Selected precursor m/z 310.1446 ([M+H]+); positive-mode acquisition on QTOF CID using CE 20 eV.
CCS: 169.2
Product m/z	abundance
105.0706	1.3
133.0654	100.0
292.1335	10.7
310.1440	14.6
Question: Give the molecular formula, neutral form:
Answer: C19H19NO3
Question: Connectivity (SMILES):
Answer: c1(C(=O)N2CCc3cccc(C(=O)O)c3C2)ccccc1CC
Question: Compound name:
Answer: 2-(2-ethylbenzoyl)-1,2,3,4-tetrahydroisoquinoline-8-carboxylic acid
